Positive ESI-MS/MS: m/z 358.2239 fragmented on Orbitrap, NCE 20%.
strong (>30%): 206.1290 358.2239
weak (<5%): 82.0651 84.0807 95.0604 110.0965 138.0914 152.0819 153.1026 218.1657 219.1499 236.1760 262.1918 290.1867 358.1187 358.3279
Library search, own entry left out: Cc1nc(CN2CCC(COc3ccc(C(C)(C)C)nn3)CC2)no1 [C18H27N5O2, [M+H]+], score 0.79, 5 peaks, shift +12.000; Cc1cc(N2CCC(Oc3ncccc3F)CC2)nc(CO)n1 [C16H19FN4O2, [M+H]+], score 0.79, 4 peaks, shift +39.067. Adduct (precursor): [M+H]+. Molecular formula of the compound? C19H27N5O2. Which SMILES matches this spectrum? CC(C(=O)N1CCC(COc2ccc(C(C)(C)C)nn2)C1)n1cccn1.
